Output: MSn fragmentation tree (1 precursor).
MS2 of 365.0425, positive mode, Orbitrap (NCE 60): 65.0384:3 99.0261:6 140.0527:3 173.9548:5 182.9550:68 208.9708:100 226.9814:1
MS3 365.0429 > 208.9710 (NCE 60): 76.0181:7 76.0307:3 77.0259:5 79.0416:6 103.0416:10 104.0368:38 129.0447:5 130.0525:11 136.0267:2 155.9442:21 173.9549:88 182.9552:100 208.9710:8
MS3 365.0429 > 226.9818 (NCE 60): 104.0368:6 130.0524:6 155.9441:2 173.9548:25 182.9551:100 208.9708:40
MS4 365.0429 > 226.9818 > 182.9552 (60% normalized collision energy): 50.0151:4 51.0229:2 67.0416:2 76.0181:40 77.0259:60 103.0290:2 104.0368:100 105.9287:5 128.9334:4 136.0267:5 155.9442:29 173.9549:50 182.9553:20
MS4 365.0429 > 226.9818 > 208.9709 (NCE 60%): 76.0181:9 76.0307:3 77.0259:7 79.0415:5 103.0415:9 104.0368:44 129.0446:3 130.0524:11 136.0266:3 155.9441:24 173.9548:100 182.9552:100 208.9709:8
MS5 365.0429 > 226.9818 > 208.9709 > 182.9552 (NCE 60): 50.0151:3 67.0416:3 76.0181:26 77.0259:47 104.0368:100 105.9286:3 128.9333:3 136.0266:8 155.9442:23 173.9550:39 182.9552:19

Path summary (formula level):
C15H18BrN4S+ -(C7H12N2S)-> C8H6BrN2+
adduct	[M+H]+
formula	C15H17BrN4S
smiles	c1(C)nc(C)sc1CCNCc1cn2ccc(Br)cc2n1
